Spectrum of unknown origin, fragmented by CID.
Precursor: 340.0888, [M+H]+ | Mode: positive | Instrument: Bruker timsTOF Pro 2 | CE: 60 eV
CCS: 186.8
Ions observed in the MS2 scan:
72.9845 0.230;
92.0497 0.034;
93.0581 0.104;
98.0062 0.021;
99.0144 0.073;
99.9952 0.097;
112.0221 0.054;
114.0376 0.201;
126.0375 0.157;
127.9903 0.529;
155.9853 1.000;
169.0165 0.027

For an [M+H]+ ion, the uncharged species has mass 340.0888 - 1.0073 = 339.0815 Da.
Formula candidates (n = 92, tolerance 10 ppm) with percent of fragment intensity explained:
C8H18ClN9S2 0.0 ppm, 100%
C15H18ClN3O2S +2.1 ppm, 100%
C13H17N5O2S2 -2.5 ppm, 100%
C11H11F2N9S -3.2 ppm, 100%
Fragments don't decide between C15H18ClN3O2S and C8H18ClN9S2 here. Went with C15H18ClN3O2S (+2.1 ppm, RDBE 8).
Fragment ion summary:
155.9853 C6H3ClNO2+, loss of C9H16N2S
127.9903 C5H3ClNO+, loss of C10H16N2OS
126.0375 C6H8NS+, loss of C9H11ClN2O2
114.0376 C5H8NS+, loss of C10H11ClN2O2
112.0221 C5H6NS+, loss of C10H13ClN2O2
99.9952 C4H3ClN+, loss of C11H16N2O2S
99.0144 C4H5NS+, loss of C11H14ClN2O2
93.0581 C6H7N+, loss of C9H12ClN2O2S
92.0497 C6H6N+, loss of C9H13ClN2O2S
Cleavage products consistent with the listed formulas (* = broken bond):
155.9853 *Oc1ncc(C(*)=O)cc1Cl
127.9903 *Oc1ncc(*)cc1Cl
126.0375 *Cc1cnc(CC)s1
114.0376 *c1cnc(CC)s1
Taken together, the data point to c1nc(OCC)c(Cl)cc1C(=O)N(C)Cc1cnc(CC)s1 (C15H18ClN3O2S).
Caveat: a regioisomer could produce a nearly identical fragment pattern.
